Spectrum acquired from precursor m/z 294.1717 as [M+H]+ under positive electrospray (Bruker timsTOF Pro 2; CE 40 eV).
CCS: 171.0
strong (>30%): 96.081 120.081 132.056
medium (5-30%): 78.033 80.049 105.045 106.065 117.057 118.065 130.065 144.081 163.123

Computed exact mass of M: 293.1640. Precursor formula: C17H20N5+. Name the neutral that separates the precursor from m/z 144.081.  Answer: C7H10N4. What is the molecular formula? C17H19N5. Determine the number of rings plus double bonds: 11. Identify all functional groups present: tertiary amine, aniline nitrogen, nitrile, pyridine, pyrrolidine. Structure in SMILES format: CN1CCC(CNc2ncccc2C#N)C1c1cccnc1.
